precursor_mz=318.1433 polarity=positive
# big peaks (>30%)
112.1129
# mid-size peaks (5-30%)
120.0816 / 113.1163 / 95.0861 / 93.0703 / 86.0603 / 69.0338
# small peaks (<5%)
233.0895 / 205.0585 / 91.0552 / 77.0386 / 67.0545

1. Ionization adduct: [M+H]+
2. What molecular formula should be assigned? C14H18F3N3O2
3. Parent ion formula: C14H19F3N3O2+
4. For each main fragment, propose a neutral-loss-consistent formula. 112.1129 C7H14N+; 86.0603 C4H8NO+; 69.0338 C4H5O+
5. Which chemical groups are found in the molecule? amide; trifluoromethyl
6. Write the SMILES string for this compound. O=C(NC1(c2noc(C(F)(F)F)n2)CCCCCC1)C1CC1
7. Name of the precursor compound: N-{1-[5-(trifluoromethyl)-1,2,4-oxadiazol-3-yl]cycloheptyl}cyclopropanecarboxamide
8. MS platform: Bruker timsTOF Pro 2
9. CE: 40 eV
10. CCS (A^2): 167.3
